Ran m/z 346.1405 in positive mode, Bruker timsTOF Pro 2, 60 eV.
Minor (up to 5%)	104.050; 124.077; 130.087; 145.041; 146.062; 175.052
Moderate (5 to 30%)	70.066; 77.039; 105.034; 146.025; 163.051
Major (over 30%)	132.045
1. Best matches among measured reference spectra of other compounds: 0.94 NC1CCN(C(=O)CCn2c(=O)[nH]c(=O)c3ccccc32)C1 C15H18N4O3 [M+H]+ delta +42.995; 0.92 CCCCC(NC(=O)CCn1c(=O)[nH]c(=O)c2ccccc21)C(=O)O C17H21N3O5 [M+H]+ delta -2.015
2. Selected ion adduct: [M+H]+
3. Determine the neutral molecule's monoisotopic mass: 345.1325
4. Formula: C17H19N3O5
5. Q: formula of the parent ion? C17H20N3O5+
6. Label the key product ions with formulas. 163.051 C8H7N2O2+, 146.025 C8H4NO2+, 132.045 C8H6NO+
7. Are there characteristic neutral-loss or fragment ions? 77.039 = phenyl, 70.066 = pyrrolinium (proline/pyrrolidine immonium)
8. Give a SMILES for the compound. O=C(O)CC1CCCN1C(=O)CCn1c(=O)[nH]c(=O)c2ccccc21
